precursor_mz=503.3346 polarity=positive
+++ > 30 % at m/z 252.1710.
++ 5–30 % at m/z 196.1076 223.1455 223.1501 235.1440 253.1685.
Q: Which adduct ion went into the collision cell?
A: [2M+H]+
Q: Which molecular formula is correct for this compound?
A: C13H21N3O2
Q: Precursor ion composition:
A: C26H43N6O4+
Q: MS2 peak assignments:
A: 252.1710 C13H22N3O2+, 235.1440 C13H19N2O2+, 223.1455 C12H19N2O2+, 196.1076 C9H14N3O2+
Q: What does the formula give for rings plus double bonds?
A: 5
Q: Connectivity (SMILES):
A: CCC(C)c1cc(C(=O)N2CCC(CN)C2)on1
Q: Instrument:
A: Bruker timsTOF Pro 2
Q: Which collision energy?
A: 40 eV
Q: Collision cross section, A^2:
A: 226.6
